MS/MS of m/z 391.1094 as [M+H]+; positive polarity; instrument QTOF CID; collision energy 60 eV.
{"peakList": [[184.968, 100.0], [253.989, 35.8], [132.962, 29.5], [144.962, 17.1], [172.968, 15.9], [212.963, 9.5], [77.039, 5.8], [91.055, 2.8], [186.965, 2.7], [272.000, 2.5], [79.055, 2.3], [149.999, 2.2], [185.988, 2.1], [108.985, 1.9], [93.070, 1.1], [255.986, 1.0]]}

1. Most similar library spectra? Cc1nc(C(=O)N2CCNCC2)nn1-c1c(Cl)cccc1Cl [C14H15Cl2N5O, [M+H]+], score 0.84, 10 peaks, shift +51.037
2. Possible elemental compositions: C19H20Cl2N4O (+1.8 ppm), C12H13F3N8O4 (+2.4 ppm), C14H22N4O5S2 (-2.7 ppm), C15H20F2N4O2S2 (+6.5 ppm), C11H16F5N6O2P (+7.4 ppm); 173 CHNOPSFCl formulas within 10 ppm
3. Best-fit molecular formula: C19H20Cl2N4O
4. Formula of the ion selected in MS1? C19H21Cl2N4O+
5. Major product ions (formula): 253.989 C10H6Cl2N3O+; 144.962 C6H3Cl2+; 77.039 C6H5+
6. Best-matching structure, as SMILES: c1(C)nc(C(=O)N2CC(C3CC3)C2C2CC2)nn1-c1c(Cl)cccc1Cl
